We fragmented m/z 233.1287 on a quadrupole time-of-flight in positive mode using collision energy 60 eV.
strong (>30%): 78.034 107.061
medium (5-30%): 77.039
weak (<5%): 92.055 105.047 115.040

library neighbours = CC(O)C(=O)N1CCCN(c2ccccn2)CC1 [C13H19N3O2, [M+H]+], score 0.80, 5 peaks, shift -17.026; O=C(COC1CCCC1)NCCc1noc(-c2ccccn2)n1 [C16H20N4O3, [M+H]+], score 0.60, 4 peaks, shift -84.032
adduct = [M+H-H2O]+
neutral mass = 250.1317
formula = C13H18N2O3
fragments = 107.061 C6H7N2+; 78.034 C5H4N+; 77.039 C6H5+
smiles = c1ccnc(NCC(C(=O)O)C2CCOCC2)c1
name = 2-(oxan-4-yl)-3-[(pyridin-2-yl)amino]propanoic acid
